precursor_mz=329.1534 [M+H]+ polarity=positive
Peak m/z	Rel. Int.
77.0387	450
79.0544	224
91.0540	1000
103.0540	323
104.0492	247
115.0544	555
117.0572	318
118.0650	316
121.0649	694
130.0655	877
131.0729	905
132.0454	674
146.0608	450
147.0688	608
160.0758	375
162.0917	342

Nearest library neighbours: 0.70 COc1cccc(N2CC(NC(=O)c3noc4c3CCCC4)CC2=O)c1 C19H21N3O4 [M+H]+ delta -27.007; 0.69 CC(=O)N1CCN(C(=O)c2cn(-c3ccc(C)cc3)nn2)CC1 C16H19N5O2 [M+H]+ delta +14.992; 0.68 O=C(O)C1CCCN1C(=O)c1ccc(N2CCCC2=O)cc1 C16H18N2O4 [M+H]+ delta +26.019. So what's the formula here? C15H24N2O4S. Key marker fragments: 91.0540 = benzyl/tropylium, 77.0387 = phenyl. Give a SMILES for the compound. CCN(CC)S(=O)(=O)N1CCOC(c2cccc(OC)c2)C1. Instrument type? Bruker timsTOF Pro 2. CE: 60 eV. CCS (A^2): 163.7.
